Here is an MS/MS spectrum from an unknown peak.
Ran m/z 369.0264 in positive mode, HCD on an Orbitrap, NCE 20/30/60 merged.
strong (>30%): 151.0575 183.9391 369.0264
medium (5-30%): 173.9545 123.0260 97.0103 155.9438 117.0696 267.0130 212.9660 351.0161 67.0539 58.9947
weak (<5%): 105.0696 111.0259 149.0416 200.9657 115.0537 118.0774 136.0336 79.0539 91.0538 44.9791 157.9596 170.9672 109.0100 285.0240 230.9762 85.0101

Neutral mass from [M+H]+: 369.0264 - 1.0073 = 368.0191 Da.
Allowing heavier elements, C15H17BrN2O2S fits at -0.8 ppm (RDBE 8).
How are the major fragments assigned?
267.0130 C11H12BrN2O+, loss of C4H6OS
212.9660 C7H6BrN2O+, loss of C8H12OS
183.9391 C6H3BrNO+, loss of C9H15NOS
155.9438 C5H3BrN+, loss of C10H15NO2S
151.0575 C9H11S+, loss of C6H7BrN2O2
123.0260 C7H7S+, loss of C8H11BrN2O2
97.0103 C5H5S+, loss of C10H13BrN2O2
For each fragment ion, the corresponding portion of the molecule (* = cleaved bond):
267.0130 *CCC(*)CCNC(=O)c1cncc(Br)c1
212.9660 *CNC(=O)c1cncc(Br)c1
183.9391 *C(=O)c1cncc(Br)c1
155.9438 *c1cncc(Br)c1
It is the C15H17BrN2O2S compound drawn as O=C(NCCC(CCO)c1cccs1)c1cncc(Br)c1.
